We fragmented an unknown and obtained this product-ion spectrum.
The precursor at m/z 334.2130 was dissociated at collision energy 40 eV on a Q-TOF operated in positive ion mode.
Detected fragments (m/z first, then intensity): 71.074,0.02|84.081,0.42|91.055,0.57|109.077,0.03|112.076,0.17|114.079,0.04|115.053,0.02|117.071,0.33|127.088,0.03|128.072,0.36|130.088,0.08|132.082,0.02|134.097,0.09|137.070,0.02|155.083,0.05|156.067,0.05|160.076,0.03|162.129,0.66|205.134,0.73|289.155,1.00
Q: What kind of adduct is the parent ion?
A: [M+H]+
Q: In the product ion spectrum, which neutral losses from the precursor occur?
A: C2H7N (dimethylamine or ethylamine) to 289.155
Q: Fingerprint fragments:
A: 91.055 = benzyl/tropylium; 84.081 = tetrahydropyridinium (piperidine type)
Q: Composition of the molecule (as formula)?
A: C18H27N3O3
Q: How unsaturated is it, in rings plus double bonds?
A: 7
Q: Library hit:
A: (3R)-1-{[1-(dimethylamino)-3-phenylpropan-2-yl]carbamoyl}piperidine-3-carboxylic acid
Q: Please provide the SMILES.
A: C1(C(=O)O)CCCN(C(=O)NC(Cc2ccccc2)CN(C)C)C1
